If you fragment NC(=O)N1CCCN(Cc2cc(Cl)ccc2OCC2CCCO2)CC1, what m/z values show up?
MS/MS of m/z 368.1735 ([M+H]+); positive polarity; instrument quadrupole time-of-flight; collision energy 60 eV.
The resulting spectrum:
# m/z, RA (%), label
146.074, 100, 
125.016, 67, C7H6Cl+
117.070, 49, 
115.055, 48, 
131.050, 40, C9H7O+
155.027, 32, C8H8ClO+
141.011, 30, C7H6ClO+
153.047, 29, C9H10Cl+
145.065, 27, C10H9O+
91.055, 22, C7H7+
179.027, 18, C10H8ClO+
139.032, 15, C8H8Cl+
CCS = 183.5
